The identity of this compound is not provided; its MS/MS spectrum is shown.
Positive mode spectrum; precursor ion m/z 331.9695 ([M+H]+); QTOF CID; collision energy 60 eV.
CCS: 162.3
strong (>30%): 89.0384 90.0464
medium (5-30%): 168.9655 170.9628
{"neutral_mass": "330.9626", "fragments": "168.9655 C7H6Br+, 90.0464 C7H6+, 89.0384 C7H5+", "formula": "C10H10BrN3O3S", "smiles": "Cc1ccc(Br)cc1S(=O)(=O)Nc1nonc1C", "name": "5-bromo-2-methyl-N-(4-methyl-1,2,5-oxadiazol-3-yl)benzene-1-sulfonamide"}
